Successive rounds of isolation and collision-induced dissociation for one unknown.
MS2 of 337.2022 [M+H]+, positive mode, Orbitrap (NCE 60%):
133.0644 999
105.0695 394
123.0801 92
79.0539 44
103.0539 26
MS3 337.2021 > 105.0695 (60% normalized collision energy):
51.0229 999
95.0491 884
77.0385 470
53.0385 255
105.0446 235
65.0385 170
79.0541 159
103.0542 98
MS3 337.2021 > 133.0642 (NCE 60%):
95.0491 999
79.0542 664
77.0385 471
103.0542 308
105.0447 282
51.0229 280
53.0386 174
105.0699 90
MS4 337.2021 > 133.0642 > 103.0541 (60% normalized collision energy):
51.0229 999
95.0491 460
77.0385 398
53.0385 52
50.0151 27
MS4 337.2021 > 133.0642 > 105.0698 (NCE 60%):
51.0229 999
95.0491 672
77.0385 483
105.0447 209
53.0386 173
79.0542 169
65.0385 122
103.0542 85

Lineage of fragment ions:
C20H25N4O+ -(C12H16N4O)-> C8H9+
C20H25N4O+ -(C11H16N4)-> C9H9O+ -(CH2O)-> C8H7+
C20H25N4O+ -(C11H16N4)-> C9H9O+ -(CO)-> C8H9+
1. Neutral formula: C20H24N4O
2. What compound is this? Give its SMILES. Cc1ccc(C(=O)N2CCN(c3ccc(C4CC4)nn3)CC2)c(C)c1
